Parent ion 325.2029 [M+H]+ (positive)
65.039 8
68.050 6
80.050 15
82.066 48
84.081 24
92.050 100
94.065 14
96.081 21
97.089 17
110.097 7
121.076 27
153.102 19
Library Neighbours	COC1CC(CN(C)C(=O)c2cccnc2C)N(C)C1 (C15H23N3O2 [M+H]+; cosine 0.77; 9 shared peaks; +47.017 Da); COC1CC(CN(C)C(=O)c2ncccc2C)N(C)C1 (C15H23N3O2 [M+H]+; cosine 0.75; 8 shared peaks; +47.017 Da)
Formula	C19H24N4O
Precursor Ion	C19H25N4O+
Fragments	121.076 C7H9N2+; 92.050 C6H6N+; 82.066 C5H8N+
Diagnostic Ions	84.081 = tetrahydropyridinium (piperidine type)
Rdbe	10
Smiles	CC1CN(Cc2ccccn2)CCC1NC(=O)Nc1ccccc1
Instrument	Bruker timsTOF Pro 2
Collision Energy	60 eV
Ccs	181.3
